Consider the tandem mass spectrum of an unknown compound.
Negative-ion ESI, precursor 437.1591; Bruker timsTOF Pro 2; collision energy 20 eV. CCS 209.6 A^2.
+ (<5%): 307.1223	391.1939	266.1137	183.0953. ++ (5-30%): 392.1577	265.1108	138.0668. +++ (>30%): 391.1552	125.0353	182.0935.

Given [M+HCOO]-, one obtains M = 437.1591 - 44.9982 = 392.1609 Da.
Mass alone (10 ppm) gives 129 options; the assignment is C19H25ClN4O3, error -1.6 ppm, RDBE 9.
Taking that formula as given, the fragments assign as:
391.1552 C19H24ClN4O3-, loss of formic acid from the adduct (CH2O2)
307.1223 C16H20ClN2O2-, loss of C4H6N2O3
265.1108 C14H18ClN2O-, loss of C6H8N2O4
182.0935 C8H12N3O2-, loss of C12H14ClNO3
138.0668 C6H8N3O-, loss of C14H18ClNO4
125.0353 C5H5N2O2-, loss of C15H21ClN2O3
With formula C19H25ClN4O3, the structure that explains the spectrum is Cc1noc(C2CN(C(=O)NC(c3ccccc3Cl)C(C)C)CC(C)O2)n1.
